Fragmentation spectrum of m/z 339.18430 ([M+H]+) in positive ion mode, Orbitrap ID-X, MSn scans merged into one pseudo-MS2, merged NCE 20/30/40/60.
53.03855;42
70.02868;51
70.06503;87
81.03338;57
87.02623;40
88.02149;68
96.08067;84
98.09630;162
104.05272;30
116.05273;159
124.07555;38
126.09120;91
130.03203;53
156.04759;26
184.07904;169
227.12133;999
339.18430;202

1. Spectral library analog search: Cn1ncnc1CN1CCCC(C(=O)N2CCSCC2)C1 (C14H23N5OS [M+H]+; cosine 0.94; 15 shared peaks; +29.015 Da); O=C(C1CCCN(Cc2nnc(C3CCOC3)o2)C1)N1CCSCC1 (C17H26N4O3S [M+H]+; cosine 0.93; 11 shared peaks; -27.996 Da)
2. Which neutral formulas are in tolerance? C14H28FN2O4P (-0.1 ppm), C16H26N4O2S (-1.8 ppm), C14H20F2N8 (-2.6 ppm), C18H27ClN2O2 (+2.7 ppm), C16H23F5N2 (-3.3 ppm); 16 CHNOPSFCl formulas within 5 ppm
3. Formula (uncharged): C16H26N4O2S
4. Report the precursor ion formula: C16H27N4O2S+
5. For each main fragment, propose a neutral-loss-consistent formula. 227.12133 C11H19N2OS+; 184.07904 C9H14NOS+; 126.09120 C7H12NO+; 116.05273 C5H10NS+; 98.09630 C6H12N+; 96.08067 C6H10N+; 88.02149 C3H6NS+; 70.06503 C4H8N+
6. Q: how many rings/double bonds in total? 6
7. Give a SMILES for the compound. CC(C)c1noc(CN2CCCC(C(=O)N3CCSCC3)C2)n1
